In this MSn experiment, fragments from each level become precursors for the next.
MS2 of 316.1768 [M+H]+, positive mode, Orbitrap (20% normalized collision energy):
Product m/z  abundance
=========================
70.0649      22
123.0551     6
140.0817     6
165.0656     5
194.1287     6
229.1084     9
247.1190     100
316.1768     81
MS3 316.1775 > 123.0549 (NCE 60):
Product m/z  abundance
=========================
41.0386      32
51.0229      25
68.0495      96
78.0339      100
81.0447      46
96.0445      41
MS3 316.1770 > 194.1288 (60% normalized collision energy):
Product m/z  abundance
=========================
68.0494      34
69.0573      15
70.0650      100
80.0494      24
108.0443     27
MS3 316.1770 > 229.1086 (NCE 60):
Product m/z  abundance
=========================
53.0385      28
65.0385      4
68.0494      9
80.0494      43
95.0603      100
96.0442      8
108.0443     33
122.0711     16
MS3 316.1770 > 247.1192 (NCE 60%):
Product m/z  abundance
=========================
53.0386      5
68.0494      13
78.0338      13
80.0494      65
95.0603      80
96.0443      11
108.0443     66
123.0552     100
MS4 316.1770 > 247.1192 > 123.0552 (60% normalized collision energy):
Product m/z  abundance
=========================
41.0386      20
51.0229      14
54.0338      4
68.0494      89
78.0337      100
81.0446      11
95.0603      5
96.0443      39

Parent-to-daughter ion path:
C16H22N5O2+ -(C10H15N3O)-> C6H7N2O+
C16H22N5O2+ -(C6H6N2O)-> C10H16N3O+
C16H22N5O2+ -(C4H9NO)-> C12H13N4O+
C16H22N5O2+ -(C4H7N)-> C12H15N4O2+ -(C6H8N2O)-> C6H7N2O+
Provide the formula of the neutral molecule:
C16H21N5O2
Molecular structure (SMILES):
Cc1cnn(CC(=O)NCc2ccncc2OC2CCNC2)c1
